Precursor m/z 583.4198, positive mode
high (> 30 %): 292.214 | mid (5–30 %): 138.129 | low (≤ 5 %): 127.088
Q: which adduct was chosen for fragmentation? [2M+H]+. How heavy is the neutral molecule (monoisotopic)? 291.2059. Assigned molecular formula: C15H25N5O. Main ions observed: 292.214 C15H26N5O+; 138.129 C9H16N+. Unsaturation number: 6. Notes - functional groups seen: amide; secondary amine; piperidine. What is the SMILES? C1CCC2C(C1)CCNC2C(=O)NCc1cnnn1CC. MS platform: Bruker timsTOF Pro 2. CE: 40 eV. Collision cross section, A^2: 233.2.
